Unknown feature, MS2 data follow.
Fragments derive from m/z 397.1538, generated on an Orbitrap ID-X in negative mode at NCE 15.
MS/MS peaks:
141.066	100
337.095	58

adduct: [M-H]-
formula: C19H27ClN2O5
smiles: COC(=O)CC(NC(=O)C(NC(=O)OC(C)C)C(C)C)c1ccc(Cl)cc1
name: (S,S)-Valifenalate
